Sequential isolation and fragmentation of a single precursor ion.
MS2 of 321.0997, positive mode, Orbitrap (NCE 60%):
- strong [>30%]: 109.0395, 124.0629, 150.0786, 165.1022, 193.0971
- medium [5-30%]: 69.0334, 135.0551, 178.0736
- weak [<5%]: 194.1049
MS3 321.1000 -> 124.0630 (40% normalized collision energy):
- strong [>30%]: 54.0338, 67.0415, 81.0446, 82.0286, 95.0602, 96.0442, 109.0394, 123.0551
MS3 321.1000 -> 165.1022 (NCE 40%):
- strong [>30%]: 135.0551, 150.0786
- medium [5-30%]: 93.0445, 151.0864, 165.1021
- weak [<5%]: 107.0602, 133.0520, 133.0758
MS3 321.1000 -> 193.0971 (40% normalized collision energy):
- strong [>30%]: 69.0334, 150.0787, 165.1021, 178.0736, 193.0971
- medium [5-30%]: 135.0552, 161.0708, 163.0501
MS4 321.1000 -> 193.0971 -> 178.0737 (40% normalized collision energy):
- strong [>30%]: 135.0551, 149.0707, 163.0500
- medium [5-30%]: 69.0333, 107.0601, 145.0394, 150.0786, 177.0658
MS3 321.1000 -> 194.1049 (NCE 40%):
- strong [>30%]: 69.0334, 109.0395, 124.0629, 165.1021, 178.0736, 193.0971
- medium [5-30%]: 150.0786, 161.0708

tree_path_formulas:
C16H18ClN2O3+ -(C10H10ClO2)-> C6H8N2O+
C16H18ClN2O3+ -(C7H5ClO2)-> C9H13N2O+
C16H18ClN2O3+ -(C6H5ClO)-> C10H13N2O2+ -(CH3)-> C9H10N2O2+
C16H18ClN2O3+ -(C6H4ClO)-> C10H14N2O2+
adduct	[M+H]+
formula	C16H17ClN2O3
smiles	COc1ccc(NC(=O)C(C)(C)Oc2ccc(Cl)cc2)cn1
